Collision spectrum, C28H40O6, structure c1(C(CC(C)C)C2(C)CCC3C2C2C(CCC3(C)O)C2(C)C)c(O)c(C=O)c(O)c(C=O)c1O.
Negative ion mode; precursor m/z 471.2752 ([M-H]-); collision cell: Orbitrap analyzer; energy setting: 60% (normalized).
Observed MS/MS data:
mz,intensity,formula
165.0190,4,C8H5O4-
193.0137,4,C9H5O5-
205.0137,11,C10H5O5-
207.0292,100,C10H7O5-
